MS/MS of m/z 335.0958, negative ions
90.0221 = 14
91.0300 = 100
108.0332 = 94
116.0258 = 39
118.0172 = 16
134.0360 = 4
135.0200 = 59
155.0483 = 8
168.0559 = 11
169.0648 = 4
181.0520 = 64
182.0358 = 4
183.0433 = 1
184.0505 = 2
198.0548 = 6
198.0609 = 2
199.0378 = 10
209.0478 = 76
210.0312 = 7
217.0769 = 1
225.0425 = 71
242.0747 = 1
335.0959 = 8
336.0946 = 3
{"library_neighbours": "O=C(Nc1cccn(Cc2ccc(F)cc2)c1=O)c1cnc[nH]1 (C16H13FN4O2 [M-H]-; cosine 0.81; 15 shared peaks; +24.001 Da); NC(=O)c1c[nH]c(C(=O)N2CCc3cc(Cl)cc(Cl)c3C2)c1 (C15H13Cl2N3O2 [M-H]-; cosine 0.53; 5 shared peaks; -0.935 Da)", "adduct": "[M-H]-", "candidate_formulas": "C13H16F4N4S (-0.3 ppm), C18H13FN4O2 (+2.4 ppm), C13H16N6O3S (+7.8 ppm), C15H23ClFO3P (-7.9 ppm), C11H20ClF3N2O4 (-9.8 ppm); 85 CHNOPSFCl formulas within 10 ppm", "formula": "C18H13FN4O2", "groups": "amide; nitrile; benzene ring; pyridine; aryl fluoride", "smiles": "N#Cc1c[nH]c(C(=O)Nc2cccn(Cc3ccc(F)cc3)c2=O)c1", "name": "4-cyano-N-{1-[(4-fluorophenyl)methyl]-2-oxo-1,2-dihydropyridin-3-yl}-1H-pyrrole-2-carboxamide", "instrument": "Bruker timsTOF Pro 2", "collision_energy": "40 eV", "ccs": "185.4"}
